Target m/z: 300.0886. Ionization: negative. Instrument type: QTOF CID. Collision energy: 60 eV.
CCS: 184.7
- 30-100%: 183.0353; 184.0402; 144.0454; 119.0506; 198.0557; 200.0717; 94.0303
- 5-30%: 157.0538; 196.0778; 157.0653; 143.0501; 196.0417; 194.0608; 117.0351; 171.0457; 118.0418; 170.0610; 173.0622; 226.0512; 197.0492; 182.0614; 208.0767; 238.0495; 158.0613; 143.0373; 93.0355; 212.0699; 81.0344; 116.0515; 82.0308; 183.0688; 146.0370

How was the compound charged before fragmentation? [M-H]-
Possible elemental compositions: C10H21Cl2N3O3 (-0.4 ppm), C16H15NO5 (+2.8 ppm), C9H18ClF2N5S (+6.4 ppm), C16H16ClN3O (-7.7 ppm), C7H14F3N7OS (+8.7 ppm); 37 CHNOPSFCl formulas within 10 ppm
Suggest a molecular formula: C16H15NO5
Which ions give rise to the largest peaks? 198.0557 C12H8NO2-; 144.0454 C9H6NO-; 119.0506 C8H7O-
SMILES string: Cc1oc(CNC(=O)c2ccc3c(c2)CCO3)cc1C(=O)O
